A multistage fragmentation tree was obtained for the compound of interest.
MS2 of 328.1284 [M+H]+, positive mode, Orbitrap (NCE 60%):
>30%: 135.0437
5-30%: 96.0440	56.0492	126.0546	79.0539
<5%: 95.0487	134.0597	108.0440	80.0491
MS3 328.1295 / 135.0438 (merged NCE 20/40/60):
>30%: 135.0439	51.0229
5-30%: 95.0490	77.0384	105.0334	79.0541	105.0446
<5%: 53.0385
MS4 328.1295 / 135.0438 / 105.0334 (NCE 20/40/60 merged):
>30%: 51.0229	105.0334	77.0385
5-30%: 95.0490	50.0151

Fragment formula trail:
C17H18N3O4+, minus C9H11N3O2 gives C8H7O2+, minus CH2O gives C7H5O+
1. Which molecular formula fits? C17H17N3O4
2. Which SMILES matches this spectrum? N1(C(=O)NCc2ccc3c(c2)OCO3)CC(Oc2cccnc2)C1
